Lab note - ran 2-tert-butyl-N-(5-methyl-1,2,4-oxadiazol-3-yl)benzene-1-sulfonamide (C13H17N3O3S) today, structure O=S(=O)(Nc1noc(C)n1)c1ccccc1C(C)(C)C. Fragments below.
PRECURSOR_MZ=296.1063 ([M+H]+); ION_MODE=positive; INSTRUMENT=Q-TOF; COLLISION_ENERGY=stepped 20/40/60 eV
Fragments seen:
<peaks>
91.0543 ... 100.0
296.1069 ... 33.6 <C13H18N3O3S+>
105.0701 ... 11.2
198.0337 ... 10.4 <C7H8N3O2S+>
134.0719 ... 9.2
240.0444 ... 8.9 <C9H10N3O3S+>
133.1014 ... 5.5 <C10H13+>
65.0385 ... 2.9
</peaks>
CCS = 165.0
